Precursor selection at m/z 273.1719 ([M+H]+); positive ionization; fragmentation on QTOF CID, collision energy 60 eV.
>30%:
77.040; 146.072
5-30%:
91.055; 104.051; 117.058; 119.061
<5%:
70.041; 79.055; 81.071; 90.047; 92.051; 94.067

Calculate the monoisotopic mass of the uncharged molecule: 272.1637. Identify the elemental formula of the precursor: C15H21N4O+. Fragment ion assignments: 146.072 C8H8N3+, 92.051 C6H6N+, 77.040 C6H5+. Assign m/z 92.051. C6H6N+. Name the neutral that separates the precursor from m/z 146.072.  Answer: C7H13NO. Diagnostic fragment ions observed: 77.040 = phenyl. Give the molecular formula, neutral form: C15H20N4O. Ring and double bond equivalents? 8. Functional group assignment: secondary amine; benzene ring. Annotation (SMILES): c1ccc(-n2cnnc2CNC2COCC2(C)C)cc1.
